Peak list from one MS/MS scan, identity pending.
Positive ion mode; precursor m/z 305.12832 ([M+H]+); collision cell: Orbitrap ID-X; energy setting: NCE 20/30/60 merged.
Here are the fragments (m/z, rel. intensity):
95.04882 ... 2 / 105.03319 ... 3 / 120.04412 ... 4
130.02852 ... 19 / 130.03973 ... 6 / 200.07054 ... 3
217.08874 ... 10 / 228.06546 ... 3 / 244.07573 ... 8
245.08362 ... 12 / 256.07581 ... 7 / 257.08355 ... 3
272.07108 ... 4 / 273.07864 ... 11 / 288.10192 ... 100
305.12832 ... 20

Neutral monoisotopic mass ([M+H]+): 305.12832 - 1.0073 = 304.1210 Da
Within 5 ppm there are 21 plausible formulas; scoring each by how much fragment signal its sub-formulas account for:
C19H16N2O2 -0.4 ppm, 90%
C10H18FN6O2P -0.8 ppm, 86%
C9H14F2N8O2 +0.9 ppm, 80%
Fragment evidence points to C19H16N2O2; deviation -0.4 ppm, 13 rings plus double bonds.
Annotated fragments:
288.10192 C19H14NO2+, loss of ammonia (H3N)
273.07864 C18H11NO2+, loss of CH6N
272.07108 C18H10NO2+, loss of CH7N
256.07581 C18H10NO+, loss of CH7NO
245.08362 C17H11NO+, loss of C2H6NO
244.07573 C17H10NO+, loss of C2H7NO
217.08874 C16H11N+, loss of C3H6NO2
130.02852 C8H4NO+, loss of C11H13NO
120.04412 C7H6NO+, loss of C12H11NO
Explained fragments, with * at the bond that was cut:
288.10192 *C(=O)c1ccccc1N=Cc1ccc(OC)c2ccccc12
273.07864 *Oc1ccc(C=Nc2ccccc2C(*)=O)c2ccccc12
272.07108 *Oc1ccc(C=Nc2ccccc2C(*)=O)c2ccccc12
256.07581 *C(=O)c1ccccc1N=Cc1ccc(*)c2ccccc12
In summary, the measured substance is COc1ccc(C=Nc2ccccc2C(N)=O)c2ccccc12, of composition C19H16N2O2.
